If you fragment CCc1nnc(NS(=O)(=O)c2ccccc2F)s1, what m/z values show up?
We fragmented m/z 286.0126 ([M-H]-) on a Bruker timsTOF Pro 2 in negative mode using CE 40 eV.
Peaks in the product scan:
intense:
198.9987
moderate:
95.0303 103.9687 135.0364 148.0101
faint:
111.0255 115.0307 117.0458 158.9925 211.9720
CCS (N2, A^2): 158.9
